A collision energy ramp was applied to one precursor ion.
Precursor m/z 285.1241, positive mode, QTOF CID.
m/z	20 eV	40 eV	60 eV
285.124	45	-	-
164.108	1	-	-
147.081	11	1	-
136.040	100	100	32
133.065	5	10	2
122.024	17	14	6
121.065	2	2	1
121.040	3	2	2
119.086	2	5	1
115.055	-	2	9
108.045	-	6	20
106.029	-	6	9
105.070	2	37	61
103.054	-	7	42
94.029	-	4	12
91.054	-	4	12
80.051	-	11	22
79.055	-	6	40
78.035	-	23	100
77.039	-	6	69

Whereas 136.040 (C7H6NO2+) is the most intense fragment under gentle conditions, 78.035 (C5H4N+) prevails under harsh ones.
1. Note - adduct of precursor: [M+H]+
2. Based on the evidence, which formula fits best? C16H16N2O3
3. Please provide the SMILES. COc1ncccc1C(=O)NC1COc2ccccc2C1
4. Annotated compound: N-(3,4-dihydro-2H-1-benzopyran-3-yl)-2-methoxypyridine-3-carboxamide
